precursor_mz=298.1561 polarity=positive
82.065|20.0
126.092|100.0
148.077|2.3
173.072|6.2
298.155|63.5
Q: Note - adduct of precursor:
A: [M+H]+
Q: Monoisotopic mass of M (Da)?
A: 297.1477
Q: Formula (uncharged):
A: C17H19N3O2
Q: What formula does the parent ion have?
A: C17H20N3O2+
Q: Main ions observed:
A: 173.072 C10H9N2O+, 82.065 C5H8N+
Q: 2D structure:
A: Cc1ccc2oc(-c3noc(CC4CNCC4C)n3)cc2c1
Q: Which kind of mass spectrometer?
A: Bruker timsTOF Pro 2
Q: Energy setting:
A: 20 eV
